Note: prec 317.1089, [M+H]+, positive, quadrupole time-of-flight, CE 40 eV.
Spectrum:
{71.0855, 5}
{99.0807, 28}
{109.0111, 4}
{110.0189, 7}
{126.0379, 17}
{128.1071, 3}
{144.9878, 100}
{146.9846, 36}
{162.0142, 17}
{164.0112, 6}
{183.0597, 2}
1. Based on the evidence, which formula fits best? C14H21ClN2O2S
2. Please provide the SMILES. CC(C)(C)CC(=O)NCC(=O)NCCc1ccc(Cl)s1
